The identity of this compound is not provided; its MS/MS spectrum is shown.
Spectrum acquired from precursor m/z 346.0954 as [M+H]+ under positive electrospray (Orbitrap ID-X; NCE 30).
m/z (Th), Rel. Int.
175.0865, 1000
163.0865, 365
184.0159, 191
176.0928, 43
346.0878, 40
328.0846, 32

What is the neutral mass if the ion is [M+H]+? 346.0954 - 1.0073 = 345.0881 Da.
Formula: C17H16ClN3O3, +0.3 ppm, RDBE 11 (one of 41 candidates at 5 ppm).
Main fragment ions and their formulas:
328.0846 C17H15ClN3O2+, loss of water (H2O)
184.0159 C8H7ClNO2+, loss of C9H10N2O
175.0865 C10H11N2O+, loss of C7H6ClNO2
163.0865 C9H11N2O+, loss of C8H6ClNO2
Interpreted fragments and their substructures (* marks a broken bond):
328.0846 *C(=O)c1cc(NCc2ccc3c(c2)n(C)c(=O)n3C)ccc1Cl
184.0159 *CNc1ccc(Cl)c(C(=O)O)c1
175.0865 *Cc1ccc2c(c1)n(C)c(=O)n2C
163.0865 *c1ccc2c(c1)n(C)c(=O)n2C
Structure: Cn1c(=O)n(C)c2cc(CNc3ccc(Cl)c(C(=O)O)c3)ccc21 (C17H16ClN3O3).
